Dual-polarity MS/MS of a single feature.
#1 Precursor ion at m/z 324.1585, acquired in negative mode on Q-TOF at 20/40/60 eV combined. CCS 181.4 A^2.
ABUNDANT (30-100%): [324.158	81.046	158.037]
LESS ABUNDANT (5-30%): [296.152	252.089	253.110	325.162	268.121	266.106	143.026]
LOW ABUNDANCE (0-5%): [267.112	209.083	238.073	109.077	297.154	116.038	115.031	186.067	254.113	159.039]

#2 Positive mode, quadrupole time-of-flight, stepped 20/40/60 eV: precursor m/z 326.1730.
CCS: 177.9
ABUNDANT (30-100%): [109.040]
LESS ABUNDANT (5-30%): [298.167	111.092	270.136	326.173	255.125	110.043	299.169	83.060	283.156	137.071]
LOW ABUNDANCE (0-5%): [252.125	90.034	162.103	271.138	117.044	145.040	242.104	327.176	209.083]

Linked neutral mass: 325.1658 from 324.1585 as [M-H]-; 325.1657 from 326.1730 as [M+H]+
1. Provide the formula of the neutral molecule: C16H19N7O
2. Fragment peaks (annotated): from the [M-H]- precursor, 109.077 C6H9N2-, 81.046 C4H5N2-
3. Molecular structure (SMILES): c1cc(NC(=O)c2cc(C)nn2CC)cc(-c2nnnn2CC)c1
